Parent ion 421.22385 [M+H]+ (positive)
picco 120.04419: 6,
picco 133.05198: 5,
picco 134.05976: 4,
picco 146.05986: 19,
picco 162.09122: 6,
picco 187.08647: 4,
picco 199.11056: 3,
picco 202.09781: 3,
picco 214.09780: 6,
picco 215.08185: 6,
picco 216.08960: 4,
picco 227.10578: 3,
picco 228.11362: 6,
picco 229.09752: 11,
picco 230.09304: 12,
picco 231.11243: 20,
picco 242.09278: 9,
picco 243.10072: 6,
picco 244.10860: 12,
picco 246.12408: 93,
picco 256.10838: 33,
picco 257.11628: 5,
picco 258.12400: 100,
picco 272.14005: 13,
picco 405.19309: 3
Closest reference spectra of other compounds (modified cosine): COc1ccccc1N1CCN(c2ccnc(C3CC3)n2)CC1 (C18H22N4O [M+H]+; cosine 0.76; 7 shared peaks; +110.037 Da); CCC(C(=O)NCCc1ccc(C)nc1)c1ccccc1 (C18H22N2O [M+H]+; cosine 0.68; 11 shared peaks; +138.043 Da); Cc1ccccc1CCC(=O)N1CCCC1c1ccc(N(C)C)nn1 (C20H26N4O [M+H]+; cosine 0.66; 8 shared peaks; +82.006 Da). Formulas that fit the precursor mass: C24H28N4O3 (+1.0 ppm), C19H37ClN4S2 (+4.2 ppm), C15H33N8O2PS (-4.5 ppm); 54 CHNOPSFCl formulas within 5 ppm. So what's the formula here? C24H28N4O3. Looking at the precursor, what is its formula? C24H29N4O3+. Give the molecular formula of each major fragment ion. 258.12400 C14H16N3O2+, 256.10838 C14H14N3O2+, 246.12408 C13H16N3O2+. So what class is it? Diazinanes / Piperazines. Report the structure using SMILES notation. COc1cc2nc(C3CC3)nc(N3CCN(c4ccccc4OC)CC3)c2cc1OC. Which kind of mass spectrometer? Orbitrap ID-X. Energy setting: NCE 60.
